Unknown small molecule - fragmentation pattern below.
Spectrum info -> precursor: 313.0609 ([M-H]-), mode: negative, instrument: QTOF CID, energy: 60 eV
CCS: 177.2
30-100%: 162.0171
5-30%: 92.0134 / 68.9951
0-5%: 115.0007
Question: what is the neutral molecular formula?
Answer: C14H10F4N2O2
Question: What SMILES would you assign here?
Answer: O=C(COc1cccc(C(F)(F)F)n1)Nc1cccc(F)c1
